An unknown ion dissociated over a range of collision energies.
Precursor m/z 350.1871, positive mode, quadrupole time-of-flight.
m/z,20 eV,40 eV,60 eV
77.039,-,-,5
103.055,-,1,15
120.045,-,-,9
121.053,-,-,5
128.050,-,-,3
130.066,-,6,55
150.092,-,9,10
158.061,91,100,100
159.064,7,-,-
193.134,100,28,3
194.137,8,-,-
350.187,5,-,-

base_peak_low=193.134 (C11H17N2O+); base_peak_high=158.061 (C10H8NO+)
Name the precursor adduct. [M+H]+. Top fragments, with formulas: 193.134 C11H17N2O+; 158.061 C10H8NO+; 130.066 C9H8N+; 103.055 C8H7+. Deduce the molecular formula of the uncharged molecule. C21H23N3O2. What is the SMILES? COc1ccccc1N1CCN(C(=O)c2c(C)[nH]c3ccccc23)CC1.
